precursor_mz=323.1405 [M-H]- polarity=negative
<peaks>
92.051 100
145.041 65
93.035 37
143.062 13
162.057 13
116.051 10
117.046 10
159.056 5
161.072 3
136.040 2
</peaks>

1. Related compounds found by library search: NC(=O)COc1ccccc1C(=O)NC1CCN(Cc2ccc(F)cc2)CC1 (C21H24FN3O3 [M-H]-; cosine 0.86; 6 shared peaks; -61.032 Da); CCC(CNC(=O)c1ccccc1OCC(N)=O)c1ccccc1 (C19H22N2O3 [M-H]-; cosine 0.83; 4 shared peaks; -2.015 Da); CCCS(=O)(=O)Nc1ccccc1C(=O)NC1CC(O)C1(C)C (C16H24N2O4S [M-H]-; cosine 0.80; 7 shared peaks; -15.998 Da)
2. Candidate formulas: C19H20N2O3 (+1.2 ppm), C14H21ClN6O (+3.8 ppm), C12H25FN4OS2 (+7.4 ppm); 43 CHNOPSFCl formulas within 10 ppm
3. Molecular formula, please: C19H20N2O3
4. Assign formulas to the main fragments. 162.057 C9H8NO2-; 159.056 C9H7N2O-; 145.041 C8H5N2O-; 116.051 C8H6N-; 93.035 C6H5O-; 92.051 C6H6N-
5. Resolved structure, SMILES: NC(=O)COc1ccccc1C(=O)NC1CC(c2ccccc2)C1
6. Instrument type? Bruker timsTOF Pro 2
7. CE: 60 eV
8. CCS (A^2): 183.4
